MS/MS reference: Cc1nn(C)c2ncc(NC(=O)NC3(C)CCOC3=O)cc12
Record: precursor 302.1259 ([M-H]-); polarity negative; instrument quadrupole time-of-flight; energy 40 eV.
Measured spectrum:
peak_mz rel_int ion
161.0832 1.00 C8H9N4-
146.0598 0.85
229.1091 0.42 C12H13N4O-
120.0562 0.23
105.0330 0.21
214.0851 0.06
187.0611 0.06 C9H7N4O-
199.0990 0.05
241.1096 0.05 C13H13N4O-
227.0938 0.04 C12H11N4O-
257.0920 0.04
213.0778 0.04 C11H9N4O-
CCS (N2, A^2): 180.7
